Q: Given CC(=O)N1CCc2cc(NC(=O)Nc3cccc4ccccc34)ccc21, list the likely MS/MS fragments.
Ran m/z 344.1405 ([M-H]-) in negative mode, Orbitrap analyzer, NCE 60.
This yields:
131.061;6% C8H7N2-
132.069;6% C8H8N2-
142.065;100% C10H8N-
160.063;2% C9H8N2O-
175.087;57% C10H11N2O-
